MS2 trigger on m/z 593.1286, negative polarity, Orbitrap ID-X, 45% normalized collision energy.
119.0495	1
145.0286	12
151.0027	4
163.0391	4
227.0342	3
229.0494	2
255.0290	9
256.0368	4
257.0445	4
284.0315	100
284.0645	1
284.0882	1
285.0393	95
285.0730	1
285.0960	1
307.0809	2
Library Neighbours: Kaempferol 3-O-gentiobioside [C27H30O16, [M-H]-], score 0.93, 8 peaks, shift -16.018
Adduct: [M-H]-
Neutral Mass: 594.1373
Formula: C30H26O13
Rdbe: 18
Class: Phenylpropanoids and polyketides > Flavonoids > Flavonoid glycosides
Np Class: Shikimates and Phenylpropanoids / Flavonoids / Flavonols
Smiles: C(=O)(C=Cc1ccc(O)cc1)OCC1OC(Oc2c(-c3ccc(O)cc3)oc3cc(O)cc(O)c3c2=O)C(O)C(O)C1O
Name: Tiliroside
